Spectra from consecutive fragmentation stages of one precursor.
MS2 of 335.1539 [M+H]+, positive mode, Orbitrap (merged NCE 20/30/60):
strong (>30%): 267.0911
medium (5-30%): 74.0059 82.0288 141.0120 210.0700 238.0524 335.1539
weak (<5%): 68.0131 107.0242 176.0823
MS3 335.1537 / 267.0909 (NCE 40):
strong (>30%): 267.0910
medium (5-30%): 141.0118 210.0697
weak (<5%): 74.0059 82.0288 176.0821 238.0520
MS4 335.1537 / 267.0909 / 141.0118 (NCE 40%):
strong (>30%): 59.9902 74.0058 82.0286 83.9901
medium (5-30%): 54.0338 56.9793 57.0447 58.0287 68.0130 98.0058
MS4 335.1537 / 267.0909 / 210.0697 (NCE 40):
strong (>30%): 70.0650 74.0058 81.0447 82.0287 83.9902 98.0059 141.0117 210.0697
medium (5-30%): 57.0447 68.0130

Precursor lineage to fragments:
C16H23N4O2S+, minus C5H8 gives C11H15N4O2S+
Write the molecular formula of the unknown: C16H22N4O2S
State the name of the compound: 5-(cyclopentylthio)-1,3-dimethyl-7-propylpyrimido[4,5-d]pyrimidine-2,4(1H,3H)-dione
Proposed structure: CCCc1nc(SC2CCCC2)c2c(=O)n(C)c(=O)n(C)c2n1
